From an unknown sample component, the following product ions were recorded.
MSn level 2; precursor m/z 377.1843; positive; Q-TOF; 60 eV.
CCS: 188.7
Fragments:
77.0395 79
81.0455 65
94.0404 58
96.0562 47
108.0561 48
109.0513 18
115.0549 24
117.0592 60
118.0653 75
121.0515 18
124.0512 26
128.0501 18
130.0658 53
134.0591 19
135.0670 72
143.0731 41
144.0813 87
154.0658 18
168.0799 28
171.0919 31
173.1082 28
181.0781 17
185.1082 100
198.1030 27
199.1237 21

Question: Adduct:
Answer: [M+H]+
Question: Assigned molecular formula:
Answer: C19H20N8O
Question: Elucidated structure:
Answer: N1(c2nccn3nnnc23)CCOCC1c1c(C)nn(-c2ccccc2)c1C
